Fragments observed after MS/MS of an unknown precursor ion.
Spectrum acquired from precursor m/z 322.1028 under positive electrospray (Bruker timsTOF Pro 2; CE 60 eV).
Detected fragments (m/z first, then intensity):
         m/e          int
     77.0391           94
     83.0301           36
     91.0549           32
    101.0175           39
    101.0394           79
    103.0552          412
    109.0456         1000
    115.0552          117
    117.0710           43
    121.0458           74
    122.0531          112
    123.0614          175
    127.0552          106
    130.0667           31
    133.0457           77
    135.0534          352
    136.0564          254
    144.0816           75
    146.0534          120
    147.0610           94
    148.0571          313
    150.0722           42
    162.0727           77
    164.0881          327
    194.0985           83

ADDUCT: [M+H]+
FORMULA: C15H16FN3O2S
SMILES: O=C(CN1CCOC(c2ccccc2F)C1)Nc1nccs1
NAME: 2-[2-(2-fluorophenyl)morpholin-4-yl]-N-(1,3-thiazol-2-yl)acetamide
